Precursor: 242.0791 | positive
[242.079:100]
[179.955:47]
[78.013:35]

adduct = [M+Na]+
formula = C12H13NO3
instrument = Orbitrap ID-X
collision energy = NCE 20
